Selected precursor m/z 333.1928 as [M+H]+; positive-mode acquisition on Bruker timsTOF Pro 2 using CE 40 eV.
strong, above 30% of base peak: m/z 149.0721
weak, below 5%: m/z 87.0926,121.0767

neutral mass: 332.1848
formula: C17H24N4O3
fragments: 149.0721 C8H9N2O+; 121.0767 C7H9N2+
smiles: Cc1ccc(NC(=O)N2CCN(C(=O)C3CCCO3)CC2)c(C)n1
